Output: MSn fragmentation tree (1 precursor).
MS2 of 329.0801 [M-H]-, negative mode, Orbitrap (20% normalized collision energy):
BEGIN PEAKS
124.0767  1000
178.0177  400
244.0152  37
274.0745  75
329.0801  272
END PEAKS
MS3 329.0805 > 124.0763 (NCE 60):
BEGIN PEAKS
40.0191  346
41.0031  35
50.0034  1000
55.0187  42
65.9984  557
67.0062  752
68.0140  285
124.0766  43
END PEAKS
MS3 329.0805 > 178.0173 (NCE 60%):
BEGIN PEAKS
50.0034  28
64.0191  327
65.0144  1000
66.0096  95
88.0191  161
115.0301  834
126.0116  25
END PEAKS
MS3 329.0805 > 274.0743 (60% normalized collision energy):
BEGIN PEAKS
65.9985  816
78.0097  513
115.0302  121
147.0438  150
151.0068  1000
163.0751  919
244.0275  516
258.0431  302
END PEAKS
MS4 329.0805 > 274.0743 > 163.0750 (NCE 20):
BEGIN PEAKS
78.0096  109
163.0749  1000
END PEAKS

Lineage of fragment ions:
C16H14ClN4O2- -(C9H4ClN3O)-> C7H10NO-
C16H14ClN4O2- -(C8H9NO2)-> C8H5ClN3-
C16H14ClN4O2- -(C2HNO)-> C14H13ClN3O- -(C6H4Cl)-> C8H9N3O-
Formula	C16H15ClN4O2
Smiles	CC(C)(C)c1cc(C(=O)C(C#N)=NNc2cccc(Cl)c2)no1
Name	ESI-09
